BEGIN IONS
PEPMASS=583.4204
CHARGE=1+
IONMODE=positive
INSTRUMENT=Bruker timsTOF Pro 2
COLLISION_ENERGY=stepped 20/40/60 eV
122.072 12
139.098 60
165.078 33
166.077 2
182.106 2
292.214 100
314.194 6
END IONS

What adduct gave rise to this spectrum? [2M+H]+
Determine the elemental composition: C15H25N5O
Report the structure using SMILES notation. CC(C)CC1(CNC(=O)NCc2nnc3n2CCC3)CC1
What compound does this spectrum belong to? 3-{[1-(2-methylpropyl)cyclopropyl]methyl}-1-({5H,6H,7H-pyrrolo[2,1-c][1,2,4]triazol-3-yl}methyl)urea
